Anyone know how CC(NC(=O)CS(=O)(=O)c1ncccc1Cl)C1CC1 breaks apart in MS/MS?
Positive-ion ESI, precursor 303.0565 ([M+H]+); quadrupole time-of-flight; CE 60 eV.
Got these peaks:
75.0100=0.06 | 76.0182=0.32 | 84.0818=0.03 | 84.9838=0.04 | 90.0338=0.05 | 111.9955=1.00 | 130.0075=0.02
CCS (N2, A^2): 161.1
